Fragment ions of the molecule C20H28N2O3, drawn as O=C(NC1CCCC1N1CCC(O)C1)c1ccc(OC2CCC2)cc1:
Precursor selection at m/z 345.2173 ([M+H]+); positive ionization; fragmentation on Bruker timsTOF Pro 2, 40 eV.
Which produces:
m/z | intensità | assegnazione
--- | --- | ---
84.0809 | 7 | C5H10N+
121.0288 | 100 | C7H5O2+
138.0554 | 43 | C7H8NO2+
154.1230 | 8 | C9H16NO+
175.0761 | 60 | C11H11O2+
192.1026 | 51 | C11H14NO2+
204.1026 | 81 | C12H14NO2+
258.1496 | 89 | C16H20NO2+
